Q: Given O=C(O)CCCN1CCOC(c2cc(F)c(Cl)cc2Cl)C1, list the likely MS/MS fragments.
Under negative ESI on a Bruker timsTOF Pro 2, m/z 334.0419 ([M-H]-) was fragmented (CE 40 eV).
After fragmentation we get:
84.0463:37 110.0592:43 128.0709:187 162.9516:999 170.0807:53 204.9632:265 212.0280:51
CCS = 177.9
